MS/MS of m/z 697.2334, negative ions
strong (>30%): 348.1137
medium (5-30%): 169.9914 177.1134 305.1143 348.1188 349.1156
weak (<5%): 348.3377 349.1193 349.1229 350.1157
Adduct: [2M-H]-
Neutral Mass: 349.1209
Formula: C15H19N5O3S
Fragments: 348.1137 C15H18N5O3S-
Groups: amide; morpholine; thiophene
Smiles: CCCc1n[nH]c(C2CN(C(=O)c3cc(C(N)=O)cs3)CCO2)n1
Instrument: Bruker timsTOF Pro 2
Collision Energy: stepped 20/40/60 eV
Ccs: 255.5
